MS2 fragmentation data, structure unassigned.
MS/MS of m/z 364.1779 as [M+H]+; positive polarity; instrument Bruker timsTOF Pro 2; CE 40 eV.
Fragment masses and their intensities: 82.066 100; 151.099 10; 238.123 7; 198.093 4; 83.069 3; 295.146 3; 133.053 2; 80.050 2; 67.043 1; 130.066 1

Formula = C20H21N5O2
Smiles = O=C(CN1CCC(n2cncn2)C1)Nc1ccc(Oc2ccccc2)cc1
